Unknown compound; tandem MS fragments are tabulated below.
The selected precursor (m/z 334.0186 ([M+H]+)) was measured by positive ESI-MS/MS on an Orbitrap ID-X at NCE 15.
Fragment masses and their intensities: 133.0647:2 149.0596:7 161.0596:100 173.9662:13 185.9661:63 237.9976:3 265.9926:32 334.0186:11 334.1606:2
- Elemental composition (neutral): C14H12BrN3O2
- Structure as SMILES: Brc1cnc(NCC(c2ccco2)c2ccco2)nc1
